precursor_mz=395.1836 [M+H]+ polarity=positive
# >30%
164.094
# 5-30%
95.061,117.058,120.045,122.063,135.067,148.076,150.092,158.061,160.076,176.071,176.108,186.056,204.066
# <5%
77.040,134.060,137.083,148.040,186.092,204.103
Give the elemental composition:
C20H22N6O3
Output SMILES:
CCNc1cnc(-c2noc(C3CC(=O)N(c4ccccc4OCC)C3)n2)cn1
MS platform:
Bruker timsTOF Pro 2
Which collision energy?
40 eV
CCS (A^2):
192.7
